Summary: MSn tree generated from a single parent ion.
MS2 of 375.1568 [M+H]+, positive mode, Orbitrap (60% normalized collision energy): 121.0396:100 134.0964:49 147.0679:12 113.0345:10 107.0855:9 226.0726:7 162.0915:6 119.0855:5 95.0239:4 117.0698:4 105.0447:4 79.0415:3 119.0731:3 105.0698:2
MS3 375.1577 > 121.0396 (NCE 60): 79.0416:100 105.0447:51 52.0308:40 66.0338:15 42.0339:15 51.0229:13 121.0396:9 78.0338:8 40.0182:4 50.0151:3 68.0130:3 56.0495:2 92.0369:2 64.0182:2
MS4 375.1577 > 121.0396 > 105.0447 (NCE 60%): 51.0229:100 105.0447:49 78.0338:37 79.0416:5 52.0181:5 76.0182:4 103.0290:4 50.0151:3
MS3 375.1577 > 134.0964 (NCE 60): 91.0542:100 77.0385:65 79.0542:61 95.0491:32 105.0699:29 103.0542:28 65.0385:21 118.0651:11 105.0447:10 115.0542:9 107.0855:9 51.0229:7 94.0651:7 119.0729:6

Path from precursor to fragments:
C20H19N6O2+ -(C11H7N5O2)-> C9H12N+
Formula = C20H18N6O2
Class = Benzene and substituted derivatives / Anilides
Smiles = c1(-c2noc(-c3ccncc3)n2)cn(CC(=O)Nc2cc(C)ccc2C)cn1
